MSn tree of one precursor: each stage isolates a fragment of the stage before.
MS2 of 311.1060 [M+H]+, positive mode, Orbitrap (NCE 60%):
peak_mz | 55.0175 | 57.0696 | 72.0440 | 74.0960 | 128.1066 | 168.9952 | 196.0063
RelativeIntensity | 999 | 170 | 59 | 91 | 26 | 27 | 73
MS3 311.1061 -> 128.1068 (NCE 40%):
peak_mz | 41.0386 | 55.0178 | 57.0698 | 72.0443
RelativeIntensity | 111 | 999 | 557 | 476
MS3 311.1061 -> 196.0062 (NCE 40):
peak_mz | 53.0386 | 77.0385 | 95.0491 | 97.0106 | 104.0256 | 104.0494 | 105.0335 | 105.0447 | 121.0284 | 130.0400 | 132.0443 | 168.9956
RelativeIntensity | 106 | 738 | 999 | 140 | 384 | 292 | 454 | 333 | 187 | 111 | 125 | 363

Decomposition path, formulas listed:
C14H19N2O4S+ -(C7H5NO3S)-> C7H14NO+
C14H19N2O4S+ -(C6H13NO)-> C8H6NO3S+
Formula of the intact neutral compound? C14H18N2O4S
Connectivity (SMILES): CC(C)CNC(=O)CCN1C(=O)c2ccccc2S1(=O)=O
